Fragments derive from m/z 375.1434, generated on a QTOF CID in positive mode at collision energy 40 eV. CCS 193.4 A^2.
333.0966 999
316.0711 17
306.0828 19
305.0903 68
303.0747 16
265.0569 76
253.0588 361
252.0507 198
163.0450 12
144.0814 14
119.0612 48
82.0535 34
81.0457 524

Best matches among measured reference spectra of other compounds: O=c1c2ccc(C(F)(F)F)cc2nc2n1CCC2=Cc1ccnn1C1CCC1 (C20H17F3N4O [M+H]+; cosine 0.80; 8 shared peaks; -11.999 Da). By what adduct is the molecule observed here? [M+H]+. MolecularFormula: C19H17F3N4O. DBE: 12. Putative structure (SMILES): CC(C)n1nccc1C=C1CCn2c1nc1cc(C(F)(F)F)ccc1c2=O.
